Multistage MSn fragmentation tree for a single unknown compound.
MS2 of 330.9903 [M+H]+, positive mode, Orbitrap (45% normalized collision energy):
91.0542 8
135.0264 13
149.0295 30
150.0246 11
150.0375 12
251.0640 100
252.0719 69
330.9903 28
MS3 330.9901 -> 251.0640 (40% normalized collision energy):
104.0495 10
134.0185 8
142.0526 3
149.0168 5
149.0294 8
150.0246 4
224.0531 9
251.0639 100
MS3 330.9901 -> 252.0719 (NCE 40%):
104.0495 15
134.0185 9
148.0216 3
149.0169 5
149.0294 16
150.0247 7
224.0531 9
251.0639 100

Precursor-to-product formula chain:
C15H12BrN2S+ -(BrH)-> C15H11N2S+
C15H12BrN2S+ -(Br)-> C15H12N2S+
{"formula": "C15H11BrN2S", "smiles": "Brc1ccc(Nc2nc(-c3ccccc3)cs2)cc1"}
